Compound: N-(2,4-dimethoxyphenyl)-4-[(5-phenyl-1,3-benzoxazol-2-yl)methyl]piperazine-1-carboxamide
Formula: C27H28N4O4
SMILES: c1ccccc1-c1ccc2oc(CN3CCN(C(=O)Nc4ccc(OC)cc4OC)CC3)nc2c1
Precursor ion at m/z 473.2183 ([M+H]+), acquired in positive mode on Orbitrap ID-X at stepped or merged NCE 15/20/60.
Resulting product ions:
56.0492:75[C3H6N+] 70.0647:96[C4H8N+] 99.0913:784[C5H11N2+] 208.0758:57[C14H10NO+] 294.1602:999[C18H20N3O+]
